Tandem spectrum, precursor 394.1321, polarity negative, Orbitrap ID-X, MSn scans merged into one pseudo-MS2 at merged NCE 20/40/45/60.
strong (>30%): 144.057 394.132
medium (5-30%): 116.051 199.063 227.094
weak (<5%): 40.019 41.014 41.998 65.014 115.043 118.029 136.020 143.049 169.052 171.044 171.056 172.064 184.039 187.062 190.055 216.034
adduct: [M-H]-
neutral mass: 395.1394
precursor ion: C20H17FN5O3-
fragments: 199.063 C10H7N4O-; 144.057 C8H6N3-; 116.051 C8H6N-
diagnostic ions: 41.998 = cyanate
formula: C20H18FN5O3
rdbe: 14
groups: amide, methoxy, benzene ring, pyridine, pyrazole, aryl fluoride
smiles: COc1ccc(C2=NOC(CNC(=O)c3cn[nH]c3-c3ccncc3)C2)cc1F
